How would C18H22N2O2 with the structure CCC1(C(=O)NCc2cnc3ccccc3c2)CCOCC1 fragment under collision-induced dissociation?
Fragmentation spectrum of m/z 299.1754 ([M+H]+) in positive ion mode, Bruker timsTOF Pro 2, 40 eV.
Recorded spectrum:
|Peak m/z|Height|assignment|
|---:|---:|---:|
|83.0862|3|C6H11+|
|95.0864|15|C7H11+|
|113.0969|12|C7H13O+|
|115.0550|12||
|130.0659|3|C9H8N+|
|142.0660|100|C10H8N+|
|144.0809|6|C10H10N+|
|157.0767|10|C10H9N2+|
|159.0926|22|C10H11N2+|
|225.1031|2|C14H13N2O+|
Collision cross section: 173.8
